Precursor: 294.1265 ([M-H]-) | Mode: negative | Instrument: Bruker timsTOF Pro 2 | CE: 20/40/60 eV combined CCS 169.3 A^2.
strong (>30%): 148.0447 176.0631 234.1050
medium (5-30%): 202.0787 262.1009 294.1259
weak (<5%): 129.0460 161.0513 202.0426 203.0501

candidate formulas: C16H22ClNO2 (-0.4 ppm), C14H18FN3O3 (+1.9 ppm), C9H18F5N3O2 (+6.3 ppm), C12H18ClN7 (+8.7 ppm); 22 CHNOPSFCl formulas within 10 ppm
formula: C14H18FN3O3
precursor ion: C14H17FN3O3-
smiles: COC(=O)CN(CCOC)Cc1nc2c(F)cccc2[nH]1
